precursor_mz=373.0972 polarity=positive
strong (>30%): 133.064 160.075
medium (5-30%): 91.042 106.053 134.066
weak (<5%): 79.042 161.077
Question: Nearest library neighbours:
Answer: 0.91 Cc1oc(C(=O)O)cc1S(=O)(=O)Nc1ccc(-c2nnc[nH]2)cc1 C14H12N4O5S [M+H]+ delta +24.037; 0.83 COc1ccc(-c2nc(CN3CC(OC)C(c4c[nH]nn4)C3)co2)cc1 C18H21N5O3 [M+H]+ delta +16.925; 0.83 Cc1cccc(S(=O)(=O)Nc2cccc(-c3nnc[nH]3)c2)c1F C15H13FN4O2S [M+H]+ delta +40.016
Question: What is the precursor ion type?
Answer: [M+H]+
Question: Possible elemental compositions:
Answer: C17H16N4O4S (+1.9 ppm), C13H24O8S2 (-3.6 ppm), C12H16F4N4O3S (+5.4 ppm); 149 CHNOPSFCl formulas within 10 ppm
Question: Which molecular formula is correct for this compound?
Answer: C17H16N4O4S
Question: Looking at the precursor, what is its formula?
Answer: C17H17N4O4S+
Question: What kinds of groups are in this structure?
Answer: aniline nitrogen, sulfonamide, benzene ring
Question: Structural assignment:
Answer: O=S(=O)(Nc1cccc(-n2cnnc2)c1)c1ccc2c(c1)OCCCO2
Question: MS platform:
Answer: Bruker timsTOF Pro 2
Question: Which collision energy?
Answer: 60 eV
Question: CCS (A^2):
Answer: 192.0
